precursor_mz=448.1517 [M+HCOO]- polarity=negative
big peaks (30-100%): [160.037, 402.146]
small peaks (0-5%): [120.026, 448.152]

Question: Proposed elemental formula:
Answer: C18H24F3N3O2S
Question: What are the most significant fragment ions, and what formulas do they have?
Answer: 402.146 C18H23F3N3O2S-, 160.037 C7H5F3N-
Question: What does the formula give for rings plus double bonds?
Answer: 7
Question: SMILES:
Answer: O=C(NCC1(N2CCSCC2)CCOCC1)Nc1cccc(C(F)(F)F)c1
Question: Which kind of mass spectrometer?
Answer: Orbitrap ID-X, MSn scans merged into one pseudo-MS2
Question: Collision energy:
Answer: merged NCE 15/20/40/60
